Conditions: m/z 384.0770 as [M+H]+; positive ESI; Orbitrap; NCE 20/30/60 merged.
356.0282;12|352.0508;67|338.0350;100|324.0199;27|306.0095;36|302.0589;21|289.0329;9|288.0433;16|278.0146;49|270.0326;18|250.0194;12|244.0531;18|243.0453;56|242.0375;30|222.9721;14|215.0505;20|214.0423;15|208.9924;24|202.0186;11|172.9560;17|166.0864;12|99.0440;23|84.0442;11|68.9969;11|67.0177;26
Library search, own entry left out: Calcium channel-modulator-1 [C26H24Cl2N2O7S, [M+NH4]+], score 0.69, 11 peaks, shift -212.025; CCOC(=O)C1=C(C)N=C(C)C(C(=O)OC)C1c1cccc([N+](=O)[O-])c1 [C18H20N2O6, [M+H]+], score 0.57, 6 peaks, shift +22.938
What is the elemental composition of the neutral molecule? C18H19Cl2NO4
